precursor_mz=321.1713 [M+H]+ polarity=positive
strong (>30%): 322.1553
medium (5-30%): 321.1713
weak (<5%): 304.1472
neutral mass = 320.1637
candidate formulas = C19H20N4O (+1.0 ppm), C11H21F5N4O (+1.5 ppm), C19H28S2 (+2.4 ppm); 14 CHNOPSFCl formulas within 5 ppm
formula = C19H20N4O
class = Phenylpiperidines
name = Niraparib
smiles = NC(=O)c1cccc2cn(-c3ccc(C4CCCNC4)cc3)nc12
instrument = Orbitrap ID-X
collision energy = 20% (normalized)
